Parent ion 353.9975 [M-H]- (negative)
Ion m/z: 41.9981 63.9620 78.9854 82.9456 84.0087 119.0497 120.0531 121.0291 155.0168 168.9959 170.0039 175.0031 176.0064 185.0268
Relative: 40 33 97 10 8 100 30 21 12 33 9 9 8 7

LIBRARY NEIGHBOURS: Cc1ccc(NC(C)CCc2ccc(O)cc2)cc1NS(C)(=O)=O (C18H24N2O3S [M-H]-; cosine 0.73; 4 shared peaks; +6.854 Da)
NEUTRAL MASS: 355.0048
FORMULA: C12H15Cl2NO5S
DIAGNOSTIC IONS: 41.9981 = cyanate
RDBE: 5
CLASS: Benzenesulfonyl compounds
SMILES: CS(=O)(=O)c1ccc(C(O)C(CO)NC(=O)C(Cl)Cl)cc1
NAME: thiamphenicol
INSTRUMENT: Orbitrap ID-X
COLLISION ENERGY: NCE 60%
